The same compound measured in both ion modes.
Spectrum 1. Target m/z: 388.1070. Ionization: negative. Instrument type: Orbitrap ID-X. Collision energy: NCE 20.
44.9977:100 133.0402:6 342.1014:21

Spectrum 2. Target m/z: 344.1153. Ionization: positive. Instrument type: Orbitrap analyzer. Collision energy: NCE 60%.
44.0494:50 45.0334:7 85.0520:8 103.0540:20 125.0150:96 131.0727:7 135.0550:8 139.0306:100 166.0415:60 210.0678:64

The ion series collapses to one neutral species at 343.1088 from 388.1070 as [M+HCOO]-, 343.1080 from 344.1153 as [M+H]+.
1. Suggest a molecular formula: C18H18ClN3O2
2. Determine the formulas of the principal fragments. from the [M+H]+ precursor, 210.0678 C11H13ClNO+; 166.0415 C9H9ClN+; 139.0306 C8H8Cl+; 125.0150 C7H6Cl+; 44.0494 C2H6N+
3. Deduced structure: O=C(CCc1cccc(Cl)c1)NCCn1cc(-c2ccoc2)cn1
